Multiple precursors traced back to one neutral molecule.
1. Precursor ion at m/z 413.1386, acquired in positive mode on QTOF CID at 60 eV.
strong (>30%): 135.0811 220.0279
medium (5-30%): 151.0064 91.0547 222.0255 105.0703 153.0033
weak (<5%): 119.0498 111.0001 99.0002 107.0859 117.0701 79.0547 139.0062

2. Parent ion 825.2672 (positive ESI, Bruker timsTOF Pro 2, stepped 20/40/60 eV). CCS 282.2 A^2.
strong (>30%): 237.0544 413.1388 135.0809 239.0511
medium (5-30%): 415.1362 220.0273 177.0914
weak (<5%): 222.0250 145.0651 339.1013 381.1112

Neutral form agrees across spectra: 412.1313 from 413.1386 as [M+H]+, 412.1300 from 825.2672 as [2M+H]+.
1. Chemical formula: C21H21ClN4O3
2. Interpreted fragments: from the [M+H]+ precursor, 220.0279 C10H7ClN3O+, 135.0811 C9H11O+, 111.0001 C6H4Cl+, 105.0703 C8H9+, 91.0547 C7H7+
3. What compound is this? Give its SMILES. COC(=O)CC(NC(=O)c1nc(C)n(-c2ccc(Cl)cc2)n1)c1ccc(C)cc1
